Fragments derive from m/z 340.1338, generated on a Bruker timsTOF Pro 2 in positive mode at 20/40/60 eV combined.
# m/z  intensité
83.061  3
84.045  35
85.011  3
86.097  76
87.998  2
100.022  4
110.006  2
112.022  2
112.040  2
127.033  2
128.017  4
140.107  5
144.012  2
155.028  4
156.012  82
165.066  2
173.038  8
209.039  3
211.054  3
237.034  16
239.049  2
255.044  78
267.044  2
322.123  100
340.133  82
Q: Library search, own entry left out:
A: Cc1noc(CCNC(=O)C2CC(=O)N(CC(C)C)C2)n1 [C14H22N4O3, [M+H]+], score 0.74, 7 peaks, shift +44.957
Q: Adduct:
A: [M+H]+
Q: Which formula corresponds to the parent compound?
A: C15H21N3O4S
Q: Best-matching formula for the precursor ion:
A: C15H22N3O4S+
Q: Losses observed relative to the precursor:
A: H2O (water) to 322.123
Q: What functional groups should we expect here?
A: carboxylic acid, amide, lactam, thiazole
Q: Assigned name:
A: 4-methyl-2-({[1-(2-methylpropyl)-5-oxopyrrolidin-3-yl]formamido}methyl)-1,3-thiazole-5-carboxylic acid
Q: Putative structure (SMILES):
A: OC(=O)c1sc(CNC(=O)C2CC(=O)N(CC(C)C)C2)nc1C
